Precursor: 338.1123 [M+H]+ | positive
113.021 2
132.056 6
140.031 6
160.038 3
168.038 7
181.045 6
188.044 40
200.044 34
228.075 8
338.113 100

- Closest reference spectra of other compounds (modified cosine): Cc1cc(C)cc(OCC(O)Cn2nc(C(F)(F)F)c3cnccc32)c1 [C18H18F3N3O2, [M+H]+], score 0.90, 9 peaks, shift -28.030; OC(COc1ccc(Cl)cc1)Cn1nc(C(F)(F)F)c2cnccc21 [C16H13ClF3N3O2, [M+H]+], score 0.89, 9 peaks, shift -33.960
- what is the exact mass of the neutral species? 337.1038
- Which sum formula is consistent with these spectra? C16H14F3N3O2
- Product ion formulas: 228.075 C10H9F3N3+, 200.044 C8H5F3N3+, 188.044 C7H5F3N3+
- What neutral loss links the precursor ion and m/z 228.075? C6H6O2
- Structure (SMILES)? OC(COc1ccccc1)Cn1nc(C(F)(F)F)c2cnccc21
- MS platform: Bruker timsTOF Pro 2
- Energy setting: stepped 20/40/60 eV
- Collision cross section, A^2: 175.5
